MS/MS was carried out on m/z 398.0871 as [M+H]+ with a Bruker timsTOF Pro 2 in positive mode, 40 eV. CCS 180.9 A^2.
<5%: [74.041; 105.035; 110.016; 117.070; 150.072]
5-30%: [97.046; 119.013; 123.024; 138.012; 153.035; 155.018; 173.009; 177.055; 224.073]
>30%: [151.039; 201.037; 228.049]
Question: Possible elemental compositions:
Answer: C12H25ClFNO6S2 (+0.6 ppm), C18H17F2NO5S (+0.7 ppm), C10H18F3N3O8S (+7.9 ppm), C19H22Cl2NO2P (+8.3 ppm), C20H22Cl2FNS (-9.0 ppm); 185 CHNOPSFCl formulas within 10 ppm
Question: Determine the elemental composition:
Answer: C18H17F2NO5S
Question: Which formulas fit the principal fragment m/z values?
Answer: 151.039 C8H7O3+, 123.024 C7H4FO+, 119.013 C7H3O2+
Question: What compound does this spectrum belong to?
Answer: 4-[2-(difluoromethoxy)-3-methoxybenzoyl]-2,3,4,5-tetrahydro-1lambda6,4-benzothiazepine-1,1-dione
Question: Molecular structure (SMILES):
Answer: COc1cccc(C(=O)N2CCS(=O)(=O)c3ccccc3C2)c1OC(F)F
